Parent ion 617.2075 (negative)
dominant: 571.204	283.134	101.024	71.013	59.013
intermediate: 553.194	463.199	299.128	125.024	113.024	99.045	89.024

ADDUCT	[M+HCOO]-
NEUTRAL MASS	572.2105
FORMULA	C26H36O14
FRAGMENTS	283.134 C18H19O3-; 71.013 C3H3O2-; 59.013 C2H3O2-
DIAGNOSTIC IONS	113.024 = hexuronic-acid or hexose ring fragment; 59.013 = acetate or sugar cross-ring ion
CLASS	Prenol lipids
NP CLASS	Terpenoids / Triterpenoids / Quassinoids
GROUPS	lactone, alcohol, glycoside
NAME	Eurycomanol 2-O-
SMILES	C=C1C(O)C2(O)OCC34C(CC5C(C)=CC(OC6OC(CO)C(O)C(O)C6O)C(O)C5(C)C23)OC(=O)C(O)C14O
MAIN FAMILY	Simaroubaceae
INSTRUMENT	Orbitrap ID-X
COLLISION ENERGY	merged NCE 15/20/60
